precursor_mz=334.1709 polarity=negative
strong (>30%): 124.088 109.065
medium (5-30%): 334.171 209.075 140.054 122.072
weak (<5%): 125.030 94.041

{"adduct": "[M-H]-", "candidate_formulas": "C17H31Cl2NO (-0.3 ppm), C16H25N5OS (+0.6 ppm), C18H26ClN3O (+5.2 ppm), C10H25ClF3N7 (-9.0 ppm), C13H29N5OS2 (-9.5 ppm); 27 CHNOPSFCl formulas within 10 ppm", "formula": "C16H25N5OS", "groups": "urea, pyrazole, thiazole", "smiles": "CCc1cc(NC(=O)NC(C)c2nc(C(C)(C)C)cs2)n(C)n1", "instrument": "Bruker timsTOF Pro 2", "collision_energy": "20/40/60 eV combined", "ccs": "196.7"}
